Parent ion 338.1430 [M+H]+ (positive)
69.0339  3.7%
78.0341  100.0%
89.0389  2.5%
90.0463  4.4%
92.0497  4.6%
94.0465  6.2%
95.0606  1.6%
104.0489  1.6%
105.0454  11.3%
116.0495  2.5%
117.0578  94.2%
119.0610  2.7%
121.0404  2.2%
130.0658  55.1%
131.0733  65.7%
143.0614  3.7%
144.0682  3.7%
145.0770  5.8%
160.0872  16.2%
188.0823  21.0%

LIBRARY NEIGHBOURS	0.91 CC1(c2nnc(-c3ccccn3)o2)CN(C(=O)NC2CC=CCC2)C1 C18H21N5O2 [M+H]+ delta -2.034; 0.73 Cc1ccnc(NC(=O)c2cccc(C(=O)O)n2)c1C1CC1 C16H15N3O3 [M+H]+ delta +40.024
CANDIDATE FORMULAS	C19H25Cl2N (-2.0 ppm), C15H17F2N5O2 (+2.1 ppm), C13H25FN3O2PS (-9.5 ppm); 51 CHNOPSFCl formulas within 10 ppm
FORMULA	C15H17F2N5O2
RDBE	9
SMILES	CC1(c2nnc(-c3ccccn3)o2)CN(CC(=O)NCC(F)F)C1
INSTRUMENT	Bruker timsTOF Pro 2
COLLISION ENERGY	60 eV
CCS	185.8
